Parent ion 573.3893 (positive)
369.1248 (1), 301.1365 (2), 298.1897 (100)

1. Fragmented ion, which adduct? [2M+Na]+
2. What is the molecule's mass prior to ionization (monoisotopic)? 275.1998
3. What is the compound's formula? C16H25N3O
4. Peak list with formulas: 298.1897 C16H25N3NaO+
5. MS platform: Bruker timsTOF Pro 2
6. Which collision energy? 40 eV
7. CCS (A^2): 253.3
